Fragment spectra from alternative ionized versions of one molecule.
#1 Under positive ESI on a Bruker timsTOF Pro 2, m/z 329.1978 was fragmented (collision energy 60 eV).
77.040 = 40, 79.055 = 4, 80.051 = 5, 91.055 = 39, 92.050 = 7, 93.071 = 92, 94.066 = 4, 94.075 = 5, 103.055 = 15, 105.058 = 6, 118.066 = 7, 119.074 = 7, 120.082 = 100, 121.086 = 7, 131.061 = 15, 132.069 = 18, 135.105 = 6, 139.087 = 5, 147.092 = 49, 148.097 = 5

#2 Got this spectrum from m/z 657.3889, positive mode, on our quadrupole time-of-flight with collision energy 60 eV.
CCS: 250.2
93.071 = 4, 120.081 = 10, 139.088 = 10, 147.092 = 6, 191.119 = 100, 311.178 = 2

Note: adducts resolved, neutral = 328.1905 from 329.1978 as [M+H]+; 328.1908 from 657.3889 as [2M+H]+.
{"formula": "C18H24N4O2", "fragments": "from the [2M+H]+ precursor, 191.119 C11H15N2O+, 147.092 C9H11N2+, 139.088 C7H11N2O+, 120.081 C8H10N+", "smiles": "Cc1n[nH]c(C)c1C1COCCN1C(=O)c1cccc(C(C)C)n1", "name": "3-(3,5-dimethyl-1H-pyrazol-4-yl)-4-[6-(propan-2-yl)pyridine-2-carbonyl]morpholine"}
